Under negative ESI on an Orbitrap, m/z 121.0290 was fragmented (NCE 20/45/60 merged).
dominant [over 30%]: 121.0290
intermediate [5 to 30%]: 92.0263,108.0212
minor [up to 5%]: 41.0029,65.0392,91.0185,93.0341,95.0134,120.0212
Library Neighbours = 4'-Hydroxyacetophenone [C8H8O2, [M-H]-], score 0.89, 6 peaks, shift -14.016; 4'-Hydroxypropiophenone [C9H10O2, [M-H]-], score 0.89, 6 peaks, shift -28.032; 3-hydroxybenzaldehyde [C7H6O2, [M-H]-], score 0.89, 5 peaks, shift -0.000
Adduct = [M-H]-
Formula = C7H6O2
Precursor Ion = C7H5O2-
Fragments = 93.0341 C6H5O-; 92.0263 C6H4O-; 91.0185 C6H3O-
Smiles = O=Cc1ccc(O)cc1
Name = 4-hydroxybenzaldehyde
Reported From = Gastrodia elata, Vanilla planifolia, Zanthoxylum ailanthoides and 81 more
